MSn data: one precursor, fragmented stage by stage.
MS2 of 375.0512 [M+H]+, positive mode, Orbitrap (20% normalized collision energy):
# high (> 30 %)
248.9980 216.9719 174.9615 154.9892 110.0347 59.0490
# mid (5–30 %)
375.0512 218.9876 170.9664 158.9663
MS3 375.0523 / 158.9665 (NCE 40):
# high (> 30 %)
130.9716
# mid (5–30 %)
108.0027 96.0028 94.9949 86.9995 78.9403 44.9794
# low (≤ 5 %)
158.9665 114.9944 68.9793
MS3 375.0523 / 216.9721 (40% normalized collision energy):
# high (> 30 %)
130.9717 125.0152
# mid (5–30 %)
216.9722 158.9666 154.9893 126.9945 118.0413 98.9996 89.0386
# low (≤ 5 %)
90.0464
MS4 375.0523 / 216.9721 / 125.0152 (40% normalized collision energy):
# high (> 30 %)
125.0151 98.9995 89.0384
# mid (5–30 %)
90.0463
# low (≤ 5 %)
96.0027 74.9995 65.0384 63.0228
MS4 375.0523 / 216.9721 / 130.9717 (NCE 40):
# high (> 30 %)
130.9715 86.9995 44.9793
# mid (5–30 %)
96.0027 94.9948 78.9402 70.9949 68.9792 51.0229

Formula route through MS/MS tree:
C13H16ClN4O5S+, minus C7H12N4O4 gives C6H4ClOS+
C13H16ClN4O5S+, minus C5H10N4O2 gives C8H6ClO3S+, minus CO3S gives C7H6Cl+
C13H16ClN4O5S+, minus C5H10N4O2 gives C8H6ClO3S+, minus C3H2O3 gives C5H4ClS+
1. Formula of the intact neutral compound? C13H15ClN4O5S
2. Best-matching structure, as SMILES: COCCOc1ccc(Cl)cc1S(=O)(=O)NC(=O)c1cnnn1C
